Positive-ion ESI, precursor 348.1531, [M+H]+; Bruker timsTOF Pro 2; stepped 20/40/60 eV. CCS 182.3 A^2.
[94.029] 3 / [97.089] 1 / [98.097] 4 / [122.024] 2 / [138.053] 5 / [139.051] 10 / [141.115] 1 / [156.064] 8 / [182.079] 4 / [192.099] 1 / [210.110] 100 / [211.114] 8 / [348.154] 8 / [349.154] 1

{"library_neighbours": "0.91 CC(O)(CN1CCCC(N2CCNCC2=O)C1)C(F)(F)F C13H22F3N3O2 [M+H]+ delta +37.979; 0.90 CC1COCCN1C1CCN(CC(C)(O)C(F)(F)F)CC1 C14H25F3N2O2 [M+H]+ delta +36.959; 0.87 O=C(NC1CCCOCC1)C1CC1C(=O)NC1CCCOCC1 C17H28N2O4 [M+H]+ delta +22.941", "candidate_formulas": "C15H20F3N3O3 (+0.4 ppm), C14H25ClF3NO3 (-4.8 ppm), C8H26ClN9S2 (+4.9 ppm), C10H23F2N5O4S (+5.6 ppm), C16H27FNO2PS (-7.5 ppm); 61 CHNOPSFCl formulas within 10 ppm", "formula": "C15H20F3N3O3", "groups": "amide, alcohol, tertiary amine, pyridine, piperidine, trifluoromethyl", "smiles": "CC(O)(CN1CCC(Oc2ccnc(C(N)=O)c2)CC1)C(F)(F)F"}
